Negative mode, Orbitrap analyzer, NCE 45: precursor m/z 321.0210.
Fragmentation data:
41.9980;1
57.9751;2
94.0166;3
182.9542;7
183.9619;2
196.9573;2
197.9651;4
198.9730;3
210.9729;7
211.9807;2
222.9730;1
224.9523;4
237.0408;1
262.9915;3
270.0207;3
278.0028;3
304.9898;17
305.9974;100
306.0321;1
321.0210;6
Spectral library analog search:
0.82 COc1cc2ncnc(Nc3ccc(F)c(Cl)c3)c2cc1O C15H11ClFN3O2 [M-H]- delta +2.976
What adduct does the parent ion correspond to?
[M-H]-
Monoisotopic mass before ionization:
322.0291
Which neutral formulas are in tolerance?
C8H16FO8PS (-1.5 ppm), C13H11ClN4O2S (-2.6 ppm), C13H17Cl2O3P (-3.0 ppm), C16H12F2OS2 (-4.6 ppm); 53 CHNOPSFCl formulas within 5 ppm
Which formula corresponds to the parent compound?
C13H11ClN4O2S
Formula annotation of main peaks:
305.9974 C12H7ClN4O2S-; 304.9898 C12H6ClN4O2S-; 210.9729 C8H4ClN2OS-
Groups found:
amide, methoxy, benzene ring, pyrazole, thiazole, aryl chloride
Annotated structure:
COc1ccc(Cl)c2sc(NC(=O)c3ccnn3C)nc12
